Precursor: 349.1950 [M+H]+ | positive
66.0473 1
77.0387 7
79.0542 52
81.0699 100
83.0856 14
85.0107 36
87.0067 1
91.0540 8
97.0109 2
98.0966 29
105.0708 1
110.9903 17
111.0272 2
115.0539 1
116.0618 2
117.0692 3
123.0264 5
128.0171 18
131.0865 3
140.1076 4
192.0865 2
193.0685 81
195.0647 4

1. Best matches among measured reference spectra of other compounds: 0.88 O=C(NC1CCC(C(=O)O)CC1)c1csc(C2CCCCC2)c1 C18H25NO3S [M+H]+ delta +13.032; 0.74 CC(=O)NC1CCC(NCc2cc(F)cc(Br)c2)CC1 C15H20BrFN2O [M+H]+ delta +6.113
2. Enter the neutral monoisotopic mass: 348.1871
3. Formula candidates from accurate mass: C27H24 (-0.2 ppm), C19H28N2O2S (+1.6 ppm), C17H30FO4P (+3.3 ppm), C10H27F2N6O3P (+7.7 ppm); 43 CHNOPSFCl formulas within 10 ppm
4. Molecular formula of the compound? C19H28N2O2S
5. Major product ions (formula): 193.0685 C11H13OS+; 98.0966 C6H12N+; 85.0107 C4H5S+; 81.0699 C6H9+; 79.0542 C6H7+
6. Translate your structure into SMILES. CC(=O)NC1CCC(NC(=O)c2csc(C3CCCCC3)c2)CC1
7. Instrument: Bruker timsTOF Pro 2
8. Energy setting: 60 eV
9. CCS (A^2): 199.1
